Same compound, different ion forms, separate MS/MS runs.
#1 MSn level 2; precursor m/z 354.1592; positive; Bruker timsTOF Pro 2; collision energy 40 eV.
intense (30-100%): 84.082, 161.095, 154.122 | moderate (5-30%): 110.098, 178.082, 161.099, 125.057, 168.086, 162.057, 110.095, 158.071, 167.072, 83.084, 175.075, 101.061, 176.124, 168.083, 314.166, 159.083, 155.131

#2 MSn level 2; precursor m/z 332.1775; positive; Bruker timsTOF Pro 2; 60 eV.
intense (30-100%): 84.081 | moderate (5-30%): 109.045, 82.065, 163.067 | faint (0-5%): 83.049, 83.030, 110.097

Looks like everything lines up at 331.1700 from 354.1592 as [M+Na]+, 331.1702 from 332.1775 as [M+H]+ neutral.
State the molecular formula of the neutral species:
C18H22FN3O2
Determine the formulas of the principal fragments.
from the [M+H]+ precursor, 163.067 C9H8FN2+; 109.045 C7H6F+; 84.081 C5H10N+; 83.049 C5H7O+; 82.065 C5H8N+
What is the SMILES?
Cc1ccc(-c2noc(CN(CC3CCOC3)C3CC3)n2)cc1F
